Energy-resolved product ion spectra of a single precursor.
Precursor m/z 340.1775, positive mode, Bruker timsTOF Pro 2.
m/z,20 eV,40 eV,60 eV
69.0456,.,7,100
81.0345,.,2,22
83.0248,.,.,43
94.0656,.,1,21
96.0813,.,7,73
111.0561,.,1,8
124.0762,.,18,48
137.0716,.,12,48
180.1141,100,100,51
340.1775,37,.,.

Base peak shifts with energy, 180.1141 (C9H14N3O+) first, then 69.0456 (C3H5N2+) at the top of the ramp.
Question: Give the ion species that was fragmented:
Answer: [M+H]+
Question: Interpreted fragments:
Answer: 180.1141 C9H14N3O+; 137.0716 C7H9N2O+; 124.0762 C7H10NO+; 96.0813 C6H10N+; 94.0656 C6H8N+; 83.0248 C3H3N2O+; 81.0345 C5H5O+; 69.0456 C3H5N2+
Question: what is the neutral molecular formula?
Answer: C18H21N5O2
Question: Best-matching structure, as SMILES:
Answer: Cc1noc(C2CCCN(CCC(=O)Nc3ccccc3C#N)C2)n1
Question: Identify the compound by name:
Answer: N-(2-cyanophenyl)-3-[3-(3-methyl-1,2,4-oxadiazol-5-yl)piperidin-1-yl]propanamide
